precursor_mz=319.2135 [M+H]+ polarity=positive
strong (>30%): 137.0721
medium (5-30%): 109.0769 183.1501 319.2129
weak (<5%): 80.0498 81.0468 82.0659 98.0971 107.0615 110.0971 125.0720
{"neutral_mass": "318.2056", "formula": "C17H26N4O2", "smiles": "O=C1CCCN1C1CCCN(Cc2cnc3n2CCOC3)CC1", "instrument": "Bruker timsTOF Pro 2", "collision_energy": "20/40/60 eV combined", "ccs": "175.6"}
